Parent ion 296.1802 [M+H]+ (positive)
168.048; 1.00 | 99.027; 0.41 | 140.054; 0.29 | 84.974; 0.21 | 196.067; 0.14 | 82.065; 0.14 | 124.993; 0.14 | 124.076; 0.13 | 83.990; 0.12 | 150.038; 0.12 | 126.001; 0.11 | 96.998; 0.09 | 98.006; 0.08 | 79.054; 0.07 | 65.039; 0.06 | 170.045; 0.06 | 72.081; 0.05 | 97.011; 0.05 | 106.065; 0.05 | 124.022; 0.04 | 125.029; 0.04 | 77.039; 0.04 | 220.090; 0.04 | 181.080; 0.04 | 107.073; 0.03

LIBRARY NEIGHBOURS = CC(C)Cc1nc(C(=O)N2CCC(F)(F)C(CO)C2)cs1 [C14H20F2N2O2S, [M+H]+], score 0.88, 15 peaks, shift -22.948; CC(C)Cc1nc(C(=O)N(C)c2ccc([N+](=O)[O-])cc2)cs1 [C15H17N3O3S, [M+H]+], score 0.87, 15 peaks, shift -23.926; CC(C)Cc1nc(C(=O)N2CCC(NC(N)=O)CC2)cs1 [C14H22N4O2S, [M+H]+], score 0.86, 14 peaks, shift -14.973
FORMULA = C15H25N3OS
PRECURSOR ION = C15H26N3OS+
FRAGMENTS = 196.067 C9H12N2OS+; 168.048 C8H10NOS+; 140.054 C7H10NS+; 124.993 C5H3NOS+; 82.065 C5H8N+
SMILES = CC(C)Cc1nc(C(=O)N2CC(C)N(C)C(C)C2)cs1
NAME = (2R,6S)-1,2,6-trimethyl-4-[2-(2-methylpropyl)-1,3-thiazole-4-carbonyl]piperazine
INSTRUMENT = Bruker timsTOF Pro 2
COLLISION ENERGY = 60 eV
CCS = 173.0
